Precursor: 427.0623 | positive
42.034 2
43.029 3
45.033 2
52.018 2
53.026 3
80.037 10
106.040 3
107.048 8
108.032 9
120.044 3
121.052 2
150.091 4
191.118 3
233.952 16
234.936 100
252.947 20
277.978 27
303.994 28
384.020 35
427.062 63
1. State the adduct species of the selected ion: [M+H]+
2. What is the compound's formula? C16H19IN4O2
3. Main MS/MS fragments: 384.020 C14H15IN3O2+, 303.994 C9H11IN3O+, 234.936 C5H4IN2O+
4. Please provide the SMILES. COc1ccccc1N1CCN(C(=O)c2c(I)cnn2C)CC1
5. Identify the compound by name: (4-iodo-1-methyl-1H-pyrazol-5-yl)[4-(2-methoxyphenyl)piperazin-1-yl]methanone
6. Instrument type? Orbitrap ID-X, MSn scans merged into one pseudo-MS2
7. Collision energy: stepped or merged NCE 20/30/40/60
